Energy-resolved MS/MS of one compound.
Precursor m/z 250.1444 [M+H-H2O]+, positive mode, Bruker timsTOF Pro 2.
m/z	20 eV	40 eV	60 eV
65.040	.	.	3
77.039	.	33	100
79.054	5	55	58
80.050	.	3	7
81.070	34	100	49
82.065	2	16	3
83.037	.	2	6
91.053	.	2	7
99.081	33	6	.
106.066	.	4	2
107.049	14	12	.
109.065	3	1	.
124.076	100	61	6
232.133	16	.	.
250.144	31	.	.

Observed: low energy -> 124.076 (C7H10NO+) base peak; high energy -> 77.039 (C6H5+) base peak.
FRAGMENTS	232.133 C14H18NO2+, 124.076 C7H10NO+, 107.049 C7H7O+, 99.081 C6H11O+, 82.065 C5H8N+, 81.070 C6H9+, 79.054 C6H7+, 77.039 C6H5+
FORMULA	C14H21NO4
SMILES	CCC1CCC(C(=O)NC2CC2C2CC2C(=O)O)O1
